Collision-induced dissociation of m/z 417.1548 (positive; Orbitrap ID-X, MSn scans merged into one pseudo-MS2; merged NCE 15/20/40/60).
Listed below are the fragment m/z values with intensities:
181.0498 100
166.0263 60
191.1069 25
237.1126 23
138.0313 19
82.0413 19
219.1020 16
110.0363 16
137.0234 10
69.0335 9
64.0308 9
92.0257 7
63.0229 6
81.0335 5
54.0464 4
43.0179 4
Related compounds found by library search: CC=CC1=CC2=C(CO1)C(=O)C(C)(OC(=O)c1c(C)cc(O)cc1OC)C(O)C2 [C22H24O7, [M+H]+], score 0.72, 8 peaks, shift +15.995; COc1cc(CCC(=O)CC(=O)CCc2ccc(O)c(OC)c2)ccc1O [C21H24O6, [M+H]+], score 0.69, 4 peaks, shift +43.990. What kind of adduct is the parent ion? [M+H]+. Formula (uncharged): C22H24O8. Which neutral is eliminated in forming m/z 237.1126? C9H8O4. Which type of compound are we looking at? Organoheterocyclic compounds / Azaphilones. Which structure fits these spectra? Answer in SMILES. C12=C(C=C(C=CC)OC1)CC(OC(=O)c1c(O)cc(OC)c(O)c1C)C(C)(O)C2=O.
